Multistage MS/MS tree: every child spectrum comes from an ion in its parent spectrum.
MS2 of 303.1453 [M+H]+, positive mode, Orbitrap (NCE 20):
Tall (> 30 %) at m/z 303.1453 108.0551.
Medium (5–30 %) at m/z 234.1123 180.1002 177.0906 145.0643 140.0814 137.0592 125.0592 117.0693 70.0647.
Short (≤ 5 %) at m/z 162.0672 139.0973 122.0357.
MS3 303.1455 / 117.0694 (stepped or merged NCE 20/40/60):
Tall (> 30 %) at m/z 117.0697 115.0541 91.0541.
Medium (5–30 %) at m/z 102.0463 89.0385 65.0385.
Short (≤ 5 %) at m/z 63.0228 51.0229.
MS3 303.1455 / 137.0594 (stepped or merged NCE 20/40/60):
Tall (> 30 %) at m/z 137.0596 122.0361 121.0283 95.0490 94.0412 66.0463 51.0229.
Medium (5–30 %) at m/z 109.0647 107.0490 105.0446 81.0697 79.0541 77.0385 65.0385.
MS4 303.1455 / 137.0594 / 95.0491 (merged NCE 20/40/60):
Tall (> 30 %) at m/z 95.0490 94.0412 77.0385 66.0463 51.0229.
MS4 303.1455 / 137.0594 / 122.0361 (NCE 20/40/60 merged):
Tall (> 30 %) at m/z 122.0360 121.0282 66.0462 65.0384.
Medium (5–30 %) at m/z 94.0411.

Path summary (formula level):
C15H19N4O3+, minus C7H10N4O gives C8H9O2+, minus C2H2O gives C6H7O+
C15H19N4O3+, minus C7H10N4O gives C8H9O2+, minus CH3 gives C7H6O2+
FORMULA: C15H18N4O3
SMILES: COc1ccccc1OCC(=O)N1CC(Cn2ccnn2)C1
